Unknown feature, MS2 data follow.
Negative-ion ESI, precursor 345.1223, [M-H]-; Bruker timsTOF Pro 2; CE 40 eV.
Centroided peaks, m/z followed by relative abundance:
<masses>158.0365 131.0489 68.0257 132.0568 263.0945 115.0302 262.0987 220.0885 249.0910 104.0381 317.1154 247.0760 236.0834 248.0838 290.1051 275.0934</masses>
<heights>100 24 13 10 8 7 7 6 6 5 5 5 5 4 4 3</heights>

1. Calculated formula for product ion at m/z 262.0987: C16H12N3O-
2. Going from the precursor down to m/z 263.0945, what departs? C2H2N4
3. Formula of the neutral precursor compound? C17H14N8O
4. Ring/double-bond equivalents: 15
5. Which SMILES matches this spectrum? O=C(Nc1cccc(-n2cnnn2)c1)c1ccc(Cn2cncn2)cc1
